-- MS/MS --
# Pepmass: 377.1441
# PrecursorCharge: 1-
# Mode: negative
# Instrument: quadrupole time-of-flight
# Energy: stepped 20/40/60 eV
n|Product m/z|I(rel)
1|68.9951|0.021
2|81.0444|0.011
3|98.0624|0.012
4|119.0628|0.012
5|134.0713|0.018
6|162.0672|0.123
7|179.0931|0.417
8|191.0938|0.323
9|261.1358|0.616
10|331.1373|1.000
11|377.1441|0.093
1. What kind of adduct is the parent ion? [M+HCOO]-
2. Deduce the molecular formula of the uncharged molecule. C14H19F3N4O2
3. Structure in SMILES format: N(C(=O)N1CCC(O)(C(F)(F)F)CC1)C1CCc2[nH]ncc2C1
4. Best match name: 4-hydroxy-N-(4,5,6,7-tetrahydro-1H-indazol-5-yl)-4-(trifluoromethyl)piperidine-1-carboxamide
